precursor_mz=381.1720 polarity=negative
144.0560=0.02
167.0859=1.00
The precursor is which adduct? [M-H]-
If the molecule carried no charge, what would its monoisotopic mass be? 382.1794
MolecularFormula: C24H22N4O
Precursor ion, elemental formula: C24H21N4O-
Substructures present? amide, benzene ring, pyridine, pyrazole
Which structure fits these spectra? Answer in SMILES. O=C(NCCn1cc(-c2cccnc2)cn1)C(c1ccccc1)c1ccccc1
Instrument: Orbitrap ID-X
Which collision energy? 20% (normalized)
